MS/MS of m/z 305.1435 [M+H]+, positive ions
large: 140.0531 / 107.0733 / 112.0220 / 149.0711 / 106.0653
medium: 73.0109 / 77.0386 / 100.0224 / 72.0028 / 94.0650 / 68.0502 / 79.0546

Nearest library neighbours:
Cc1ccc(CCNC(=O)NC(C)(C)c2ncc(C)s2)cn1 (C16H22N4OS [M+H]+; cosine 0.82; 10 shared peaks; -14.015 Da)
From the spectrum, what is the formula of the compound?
C15H20N4OS
Structural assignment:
CCC(NC(=O)NCc1ccc(C)nc1)c1nc(C)cs1
MS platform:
Bruker timsTOF Pro 2
CE:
60 eV
CCS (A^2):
173.9
